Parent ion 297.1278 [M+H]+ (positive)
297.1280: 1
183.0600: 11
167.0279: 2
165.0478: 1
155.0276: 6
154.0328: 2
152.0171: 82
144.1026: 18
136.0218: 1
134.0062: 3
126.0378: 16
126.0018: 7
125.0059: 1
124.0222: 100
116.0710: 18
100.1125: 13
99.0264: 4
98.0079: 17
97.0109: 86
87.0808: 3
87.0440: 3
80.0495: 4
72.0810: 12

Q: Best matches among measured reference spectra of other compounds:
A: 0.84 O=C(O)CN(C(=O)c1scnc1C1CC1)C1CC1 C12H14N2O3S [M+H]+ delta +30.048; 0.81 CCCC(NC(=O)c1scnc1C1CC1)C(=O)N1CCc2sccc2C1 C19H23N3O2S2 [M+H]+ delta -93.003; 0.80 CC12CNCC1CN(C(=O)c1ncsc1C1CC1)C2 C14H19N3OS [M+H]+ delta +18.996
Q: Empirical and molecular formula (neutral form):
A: C14H20N2O3S
Q: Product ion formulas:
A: 152.0171 C7H6NOS+; 144.1026 C7H14NO2+; 124.0222 C6H6NS+; 116.0710 C5H10NO2+; 98.0079 C4H4NS+
Q: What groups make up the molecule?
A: ester; amide; thiazole
Q: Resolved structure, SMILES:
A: CCOC(=O)C(C)(C)N(C)C(=O)c1scnc1C1CC1
Q: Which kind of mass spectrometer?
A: Bruker timsTOF Pro 2
Q: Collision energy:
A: 40 eV
Q: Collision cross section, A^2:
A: 170.4
